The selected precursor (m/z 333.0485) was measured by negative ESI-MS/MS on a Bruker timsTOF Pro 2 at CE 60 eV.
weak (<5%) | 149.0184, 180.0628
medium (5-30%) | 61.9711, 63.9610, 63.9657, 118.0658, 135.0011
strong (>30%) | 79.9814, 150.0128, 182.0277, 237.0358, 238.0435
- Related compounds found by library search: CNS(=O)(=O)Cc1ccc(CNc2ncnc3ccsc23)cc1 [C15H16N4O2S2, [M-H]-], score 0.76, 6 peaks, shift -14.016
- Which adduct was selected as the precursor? [M-H]-
- Determine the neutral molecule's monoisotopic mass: 334.0558
- MolecularFormula: C14H14N4O2S2
- Write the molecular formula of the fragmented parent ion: C14H13N4O2S2-
- Functional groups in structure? sulfonamide, benzene ring, thiophene, pyrimidine
- Structure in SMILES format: S(N)(=O)(=O)c1cccc(C(C)Nc2ncnc3ccsc23)c1
